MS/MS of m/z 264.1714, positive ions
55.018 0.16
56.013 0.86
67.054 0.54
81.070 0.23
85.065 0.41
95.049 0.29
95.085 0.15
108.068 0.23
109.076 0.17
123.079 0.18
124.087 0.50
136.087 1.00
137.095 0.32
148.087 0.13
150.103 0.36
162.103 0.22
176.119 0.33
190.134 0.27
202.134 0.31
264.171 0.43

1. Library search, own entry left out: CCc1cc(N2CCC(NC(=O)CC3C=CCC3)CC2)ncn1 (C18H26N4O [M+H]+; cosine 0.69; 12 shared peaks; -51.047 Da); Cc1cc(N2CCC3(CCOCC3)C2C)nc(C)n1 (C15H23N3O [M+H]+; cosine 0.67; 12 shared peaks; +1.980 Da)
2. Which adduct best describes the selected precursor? [M+H]+
3. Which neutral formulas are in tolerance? C7H21N9S (+0.2 ppm), C11H22FN3O3 (-1.5 ppm), C14H21N3O2 (+2.8 ppm), C12H26NO3P (-3.4 ppm); 5 CHNOPSFCl formulas within 5 ppm
4. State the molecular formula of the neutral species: C14H21N3O2
5. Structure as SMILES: CCc1cc(N2CCCC(CCC(=O)O)C2)ncn1
6. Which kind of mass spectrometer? Orbitrap ID-X
7. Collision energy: 60% (normalized)
